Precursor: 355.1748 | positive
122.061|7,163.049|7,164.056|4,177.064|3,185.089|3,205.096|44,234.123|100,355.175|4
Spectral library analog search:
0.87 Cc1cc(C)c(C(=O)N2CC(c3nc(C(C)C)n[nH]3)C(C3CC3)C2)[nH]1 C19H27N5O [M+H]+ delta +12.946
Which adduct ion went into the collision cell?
[M+H]+
Which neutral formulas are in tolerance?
C17H21F3N4O (+2.2 ppm), C11H23FN6O6 (+3.4 ppm), C17H26F4OS (+9.8 ppm); 52 CHNOPSFCl formulas within 10 ppm
Molecular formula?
C17H21F3N4O
Q: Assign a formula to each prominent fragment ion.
234.123 C10H15F3N3+; 205.096 C9H12F3N2+; 164.056 C6H7F3N2+; 163.049 C6H6F3N2+; 122.061 C7H8NO+
Proposed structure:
Cc1cc(C)c(C(=O)N2CCCC(c3nc(C(F)(F)F)cn3C)C2)[nH]1
Instrument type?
Bruker timsTOF Pro 2
CE:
20/40/60 eV combined
Collision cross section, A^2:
177.7
